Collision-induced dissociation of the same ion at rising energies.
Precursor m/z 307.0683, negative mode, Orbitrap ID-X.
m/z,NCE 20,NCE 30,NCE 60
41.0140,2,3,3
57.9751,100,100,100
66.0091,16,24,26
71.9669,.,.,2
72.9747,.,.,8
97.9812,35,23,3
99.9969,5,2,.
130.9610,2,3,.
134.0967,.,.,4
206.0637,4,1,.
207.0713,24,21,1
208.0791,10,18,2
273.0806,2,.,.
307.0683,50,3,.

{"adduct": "[M-H]-", "formula": "C13H16N4OS2", "smiles": "CCc1cccc(C)c1NC(=O)CSc1nnc(N)s1", "name": "2-[(5-amino-1,3,4-thiadiazol-2-yl)sulfanyl]-N-(2-ethyl-6-methylphenyl)acetamide"}
